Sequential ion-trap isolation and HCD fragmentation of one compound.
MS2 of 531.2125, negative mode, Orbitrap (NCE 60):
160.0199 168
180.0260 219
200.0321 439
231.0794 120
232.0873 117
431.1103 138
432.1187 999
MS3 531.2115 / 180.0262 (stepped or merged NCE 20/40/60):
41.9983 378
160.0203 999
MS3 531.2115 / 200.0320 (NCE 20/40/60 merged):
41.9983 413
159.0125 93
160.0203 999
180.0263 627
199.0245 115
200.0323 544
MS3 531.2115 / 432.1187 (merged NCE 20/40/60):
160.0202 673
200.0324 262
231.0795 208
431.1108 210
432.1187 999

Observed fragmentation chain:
C29H26F3N6O-, minus C20H22FN5 gives C9H4F2NO-
Q: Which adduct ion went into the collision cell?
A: [M-H]-
Q: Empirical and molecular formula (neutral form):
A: C29H27F3N6O
Q: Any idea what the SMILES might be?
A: Cc1ccc(C(=O)Nc2ccc(CN3CCN(C)CC3)c(C(F)(F)F)c2)cc1C#Cc1cnc2ccnn2c1
